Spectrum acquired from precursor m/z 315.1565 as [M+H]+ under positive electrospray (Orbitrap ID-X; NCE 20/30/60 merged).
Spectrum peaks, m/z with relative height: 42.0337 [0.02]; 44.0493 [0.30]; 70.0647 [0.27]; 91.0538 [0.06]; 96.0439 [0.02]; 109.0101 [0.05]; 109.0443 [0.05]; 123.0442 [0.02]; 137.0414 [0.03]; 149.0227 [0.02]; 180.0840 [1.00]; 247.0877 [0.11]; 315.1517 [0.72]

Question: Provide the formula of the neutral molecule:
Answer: C15H18N6O2
Question: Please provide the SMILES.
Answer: O=C(COc1ncccn1)NCc1nccc(N2CCCC2)n1
